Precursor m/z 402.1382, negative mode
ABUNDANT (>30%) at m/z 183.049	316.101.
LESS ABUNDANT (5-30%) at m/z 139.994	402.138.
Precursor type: [M-H]-
From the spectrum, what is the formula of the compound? C21H25NO5S
Precursor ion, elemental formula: C21H24NO5S-
Assign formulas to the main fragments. 316.101 C17H18NO3S-, 183.049 C9H11O2S-, 139.994 C6H4O2S-
Output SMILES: CC(CN(Cc1ccccc1)C(=O)c1ccc(S(=O)(=O)C(C)C)cc1)C(=O)O
MS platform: Bruker timsTOF Pro 2
Energy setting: 20/40/60 eV combined
Collision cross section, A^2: 204.6
